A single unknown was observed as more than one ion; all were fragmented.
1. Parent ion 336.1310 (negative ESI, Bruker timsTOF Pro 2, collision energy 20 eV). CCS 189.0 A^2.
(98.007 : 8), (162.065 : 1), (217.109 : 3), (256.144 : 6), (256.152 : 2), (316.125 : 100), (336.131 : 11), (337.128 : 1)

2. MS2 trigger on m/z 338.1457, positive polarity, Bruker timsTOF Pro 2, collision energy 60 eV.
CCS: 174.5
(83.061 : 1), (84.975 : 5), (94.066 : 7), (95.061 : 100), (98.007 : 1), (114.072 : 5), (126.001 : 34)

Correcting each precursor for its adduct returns 337.1383 from 336.1310 as [M-H]-; 337.1384 from 338.1457 as [M+H]+.
{"formula": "C15H20FN5OS", "fragments": "from the [M+H]+ precursor, 126.001 C5H4NOS+, 114.072 C6H9FN+", "smiles": "C1(CNC(=O)c2csnc2C)CC(F)CN1Cc1nccn1C"}
